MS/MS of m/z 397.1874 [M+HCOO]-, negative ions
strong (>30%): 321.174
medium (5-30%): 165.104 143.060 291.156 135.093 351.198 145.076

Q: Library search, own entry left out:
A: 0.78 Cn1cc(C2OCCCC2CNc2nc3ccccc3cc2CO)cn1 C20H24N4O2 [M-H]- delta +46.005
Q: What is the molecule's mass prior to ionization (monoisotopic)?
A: 352.1899
Q: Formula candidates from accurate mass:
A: C20H24N4O2 (-2.1 ppm), C17H33FO2S2 (-4.0 ppm), C14H29ClN4O4 (+4.2 ppm), C14H30Cl2N6 (-4.8 ppm); 38 CHNOPSFCl formulas within 10 ppm
Q: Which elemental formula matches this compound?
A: C20H24N4O2
Q: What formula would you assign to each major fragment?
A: 321.174 C19H21N4O-; 165.104 C9H13N2O-; 135.093 C8H11N2-
Q: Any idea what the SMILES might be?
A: C(C)n1cc(C2OCCC2CNc2nc3ccccc3cc2CO)cn1
Q: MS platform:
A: Bruker timsTOF Pro 2
Q: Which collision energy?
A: 40 eV
Q: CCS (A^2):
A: 195.6
